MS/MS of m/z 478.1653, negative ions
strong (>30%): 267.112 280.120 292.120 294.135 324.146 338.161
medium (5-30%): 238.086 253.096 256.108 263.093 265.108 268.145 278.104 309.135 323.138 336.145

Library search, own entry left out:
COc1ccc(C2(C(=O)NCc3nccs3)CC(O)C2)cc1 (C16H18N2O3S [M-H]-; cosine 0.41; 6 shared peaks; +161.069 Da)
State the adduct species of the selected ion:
[M-H]-
Neutral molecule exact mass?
479.1724
Possible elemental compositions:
C25H26ClN5O3 (+0.3 ppm), C17H29F4N3O6S (+2.6 ppm), C18H28F3N7OS2 (-4.8 ppm); 131 CHNOPSFCl formulas within 5 ppm
Based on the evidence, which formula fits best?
C25H26ClN5O3
Propose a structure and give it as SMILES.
Cc1cc(N2CCOCC2)cc2[nH]c(-c3c(NCC(O)c4cccc(Cl)c4)cc[nH]c3=O)nc12
Instrument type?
Orbitrap ID-X
CE:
60% (normalized)
